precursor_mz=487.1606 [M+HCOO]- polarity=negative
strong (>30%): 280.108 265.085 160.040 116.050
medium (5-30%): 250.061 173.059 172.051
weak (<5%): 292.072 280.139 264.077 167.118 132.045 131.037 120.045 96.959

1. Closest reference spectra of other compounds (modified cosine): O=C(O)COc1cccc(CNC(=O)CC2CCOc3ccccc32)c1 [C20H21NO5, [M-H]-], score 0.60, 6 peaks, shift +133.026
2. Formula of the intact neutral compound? C25H22N4O4
3. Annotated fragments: 280.108 C16H14N3O2-, 173.059 C9H7N3O-, 172.051 C9H6N3O-, 160.040 C9H6NO2-, 132.045 C8H6NO-, 116.050 C8H6N-
4. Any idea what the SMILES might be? COc1ccc(-n2c(C)nc3ccc(NC(=O)CNC(=O)c4ccccc4)cc3c2=O)cc1
5. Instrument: Orbitrap ID-X
6. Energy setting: NCE 60%
